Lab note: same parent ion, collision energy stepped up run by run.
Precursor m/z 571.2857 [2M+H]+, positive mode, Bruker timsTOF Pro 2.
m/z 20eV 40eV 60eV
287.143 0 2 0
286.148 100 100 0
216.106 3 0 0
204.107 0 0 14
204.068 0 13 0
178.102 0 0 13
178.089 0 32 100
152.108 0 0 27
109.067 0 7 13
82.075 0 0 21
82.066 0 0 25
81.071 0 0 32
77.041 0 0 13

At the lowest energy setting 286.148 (C14H24NO3S+) is the base peak; at the highest, 178.089 (C7H16NO2S+) is.
Question: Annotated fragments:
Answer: 286.148 C14H24NO3S+; 204.107 C9H18NO2S+; 204.068 C8H14NO3S+; 178.089 C7H16NO2S+; 152.108 C9H14NO+; 82.066 C5H8N+; 81.071 C6H9+; 77.041 C3H9S+
Question: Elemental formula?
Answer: C14H23NO3S
Question: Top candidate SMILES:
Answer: CS(=O)(=O)CC1CCN(C(=O)C2CC2C2CC2)CC1
Question: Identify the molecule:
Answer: 1-[(1R,2S)-[1,1'-bi(cyclopropane)]-2-carbonyl]-4-(methanesulfonylmethyl)piperidine
